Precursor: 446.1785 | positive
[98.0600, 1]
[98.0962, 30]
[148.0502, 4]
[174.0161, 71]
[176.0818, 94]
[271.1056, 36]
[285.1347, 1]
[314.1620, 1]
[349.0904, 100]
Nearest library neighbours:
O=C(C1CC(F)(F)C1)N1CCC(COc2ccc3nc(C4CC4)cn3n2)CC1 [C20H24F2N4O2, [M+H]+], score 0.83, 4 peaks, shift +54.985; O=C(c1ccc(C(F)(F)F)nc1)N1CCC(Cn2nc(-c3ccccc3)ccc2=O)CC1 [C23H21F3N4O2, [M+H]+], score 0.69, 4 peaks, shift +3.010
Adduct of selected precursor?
[M+H]+
What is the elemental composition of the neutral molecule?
C22H22F3N5O2
Deduce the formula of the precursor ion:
C22H23F3N5O2+
Ring/double-bond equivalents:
13
What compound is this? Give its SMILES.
O=C(c1ccc(C(F)(F)F)nc1)N1CCC(COc2ccc3nc(C4CC4)cn3n2)CC1
MS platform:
Orbitrap ID-X
Which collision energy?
45% (normalized)
